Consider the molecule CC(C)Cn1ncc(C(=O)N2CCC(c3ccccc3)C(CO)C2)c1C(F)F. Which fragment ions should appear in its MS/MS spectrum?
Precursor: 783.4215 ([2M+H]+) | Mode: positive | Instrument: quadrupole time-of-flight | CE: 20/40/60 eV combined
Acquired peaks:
mass/charge,relative abundance %,label
201.0832,30.1,C9H11F2N2O+
372.2083,27.7,C21H27FN3O2+
392.2149,100.0,C21H28F2N3O2+
